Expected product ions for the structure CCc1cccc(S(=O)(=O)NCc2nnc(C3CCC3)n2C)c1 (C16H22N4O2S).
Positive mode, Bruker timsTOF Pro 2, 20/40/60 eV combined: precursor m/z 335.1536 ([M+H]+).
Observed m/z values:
335.1541,1.000 = C16H23N4O2S+
307.1227,0.259 = C14H19N4O2S+
165.1140,0.056 = C8H13N4+
137.0828,0.238 = C6H9N4+
123.0679,0.162 = C5H7N4+
122.0717,0.310 = C6H8N3+
110.0717,0.210 = C5H8N3+
105.0703,0.080 = C8H9+
